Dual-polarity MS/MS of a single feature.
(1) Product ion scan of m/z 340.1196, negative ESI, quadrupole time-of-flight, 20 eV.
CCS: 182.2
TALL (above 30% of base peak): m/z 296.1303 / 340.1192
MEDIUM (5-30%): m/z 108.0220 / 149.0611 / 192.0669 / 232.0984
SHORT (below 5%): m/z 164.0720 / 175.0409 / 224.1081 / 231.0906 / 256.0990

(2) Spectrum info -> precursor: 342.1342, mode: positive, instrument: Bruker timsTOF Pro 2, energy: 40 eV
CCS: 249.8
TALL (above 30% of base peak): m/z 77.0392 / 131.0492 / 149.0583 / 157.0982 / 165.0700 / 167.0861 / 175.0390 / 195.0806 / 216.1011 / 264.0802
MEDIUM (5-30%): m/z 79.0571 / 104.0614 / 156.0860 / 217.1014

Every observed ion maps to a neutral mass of 341.1269 from 340.1196 as [M-H]-; 341.1269 from 342.1342 as [M+H]+.
Assigned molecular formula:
C19H19NO5
Fragment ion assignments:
from the [M+H]+ precursor, 264.0802 C17H12O3+; 175.0390 C10H7O3+; 149.0583 C9H9O2+; 131.0492 C9H7O+; 77.0392 C6H5+
SMILES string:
CC1Oc2ccccc2OC1C(=O)NCCc1cccc(C(=O)O)c1
